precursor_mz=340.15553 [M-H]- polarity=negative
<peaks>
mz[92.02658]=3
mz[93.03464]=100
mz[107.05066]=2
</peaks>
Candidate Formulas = C20H23NO4 (+0.3 ppm), C12H27N3O6S (+2.2 ppm), C13H20F5N5 (-3.2 ppm), C13H20FN7O3 (+4.8 ppm); 20 CHNOPSFCl formulas within 5 ppm
Formula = C20H23NO4
Rdbe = 10
Smiles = CC1CN(CCOc2cccc(C(=O)O)c2)CC(c2ccccc2)O1
Instrument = Orbitrap ID-X
Collision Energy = NCE 60
